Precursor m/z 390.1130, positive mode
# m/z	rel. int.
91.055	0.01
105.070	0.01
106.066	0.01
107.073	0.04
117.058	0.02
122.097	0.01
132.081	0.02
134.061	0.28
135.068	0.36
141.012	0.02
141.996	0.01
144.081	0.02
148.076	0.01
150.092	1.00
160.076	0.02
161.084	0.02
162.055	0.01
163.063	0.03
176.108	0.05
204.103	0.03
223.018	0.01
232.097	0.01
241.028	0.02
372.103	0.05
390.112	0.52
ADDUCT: [M+H]+
NEUTRAL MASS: 389.1045
CANDIDATE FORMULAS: C17H25FNO2PS2 (+2.3 ppm), C18H19N3O5S (+3.0 ppm), C13H24ClNO10 (-8.1 ppm), C15H21Cl2N5O3 (+9.2 ppm); 145 CHNOPSFCl formulas within 10 ppm
FORMULA: C18H19N3O5S
FRAGMENTS: 372.103 C18H18N3O4S+, 176.108 C11H14NO+, 150.092 C9H12NO+, 135.068 C8H9NO+, 134.061 C8H8NO+
NEUTRAL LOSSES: H2O (water) to 372.103
RDBE: 11
SMILES: COc1ccc(C)cc1N1CC(C(=O)NCc2nc(C(=O)O)cs2)CC1=O
NAME: 2-({[1-(2-methoxy-5-methylphenyl)-5-oxopyrrolidin-3-yl]formamido}methyl)-1,3-thiazole-4-carboxylic acid
INSTRUMENT: Bruker timsTOF Pro 2
COLLISION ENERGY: stepped 20/40/60 eV
CCS: 185.3
